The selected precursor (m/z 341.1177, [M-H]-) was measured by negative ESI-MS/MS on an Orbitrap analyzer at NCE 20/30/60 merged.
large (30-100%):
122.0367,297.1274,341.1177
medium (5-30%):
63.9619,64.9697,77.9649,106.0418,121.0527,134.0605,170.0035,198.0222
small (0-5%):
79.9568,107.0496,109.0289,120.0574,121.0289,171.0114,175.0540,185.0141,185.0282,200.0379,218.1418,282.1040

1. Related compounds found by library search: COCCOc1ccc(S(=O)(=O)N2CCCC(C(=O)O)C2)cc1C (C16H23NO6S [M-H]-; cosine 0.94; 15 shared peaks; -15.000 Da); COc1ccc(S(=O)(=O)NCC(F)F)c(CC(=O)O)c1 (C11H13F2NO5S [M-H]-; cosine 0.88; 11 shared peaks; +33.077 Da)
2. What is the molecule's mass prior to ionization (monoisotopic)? 342.1249
3. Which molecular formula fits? C15H22N2O5S
4. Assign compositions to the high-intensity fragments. 297.1274 C14H21N2O3S-, 170.0035 C7H6O3S-, 64.9697 HO2S-
5. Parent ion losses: CO2 (carbon dioxide) to 297.1274
6. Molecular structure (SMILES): OC(=O)CN1CCCN(S(=O)(=O)c2ccc(OC)c(C)c2)CC1
